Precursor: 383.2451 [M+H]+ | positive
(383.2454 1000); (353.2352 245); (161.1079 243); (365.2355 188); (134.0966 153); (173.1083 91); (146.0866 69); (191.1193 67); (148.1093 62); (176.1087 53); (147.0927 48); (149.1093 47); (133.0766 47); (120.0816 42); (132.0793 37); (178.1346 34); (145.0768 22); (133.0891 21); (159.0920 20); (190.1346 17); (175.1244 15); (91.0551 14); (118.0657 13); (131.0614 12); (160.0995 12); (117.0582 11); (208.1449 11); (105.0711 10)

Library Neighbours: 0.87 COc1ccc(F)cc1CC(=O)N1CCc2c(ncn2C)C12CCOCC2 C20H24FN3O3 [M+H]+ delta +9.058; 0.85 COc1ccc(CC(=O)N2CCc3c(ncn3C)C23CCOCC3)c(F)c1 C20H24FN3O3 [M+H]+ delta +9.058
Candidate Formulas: C16H36Cl2N6 (-0.1 ppm), C22H30N4O2 (+2.5 ppm), C19H36F2O3S (+6.5 ppm), C20H40Cl2O2 (-7.1 ppm); 43 CHNOPSFCl formulas within 10 ppm
Formula: C22H30N4O2
Fragments: 365.2355 C22H29N4O+, 353.2352 C21H29N4O+, 173.1083 C11H13N2+, 161.1079 C10H13N2+, 134.0966 C9H12N+
Smiles: CN(C)c1cccc(CCC(=O)N2CCc3c(ncn3C)C23CCOCC3)c1
Instrument: Bruker timsTOF Pro 2
Collision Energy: stepped 20/40/60 eV
Ccs: 189.8
